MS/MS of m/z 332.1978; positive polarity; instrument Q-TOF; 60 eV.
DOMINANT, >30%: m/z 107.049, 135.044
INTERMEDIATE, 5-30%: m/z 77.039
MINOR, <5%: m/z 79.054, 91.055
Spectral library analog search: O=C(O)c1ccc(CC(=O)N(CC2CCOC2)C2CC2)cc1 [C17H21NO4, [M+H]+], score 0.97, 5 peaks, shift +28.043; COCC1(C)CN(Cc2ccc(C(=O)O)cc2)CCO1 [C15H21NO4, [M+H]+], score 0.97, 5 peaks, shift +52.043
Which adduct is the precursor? [M+H]+
What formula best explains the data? C18H25N3O3
Peak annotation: 135.044 C8H7O2+, 107.049 C7H7O+, 79.054 C6H7+, 77.039 C6H5+
What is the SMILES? CC(C)(C)OC(=O)c1ccc(CNc2nnc(C(C)(C)C)o2)cc1
What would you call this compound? tert-butyl 4-{[(5-tert-butyl-1,3,4-oxadiazol-2-yl)amino]methyl}benzoate
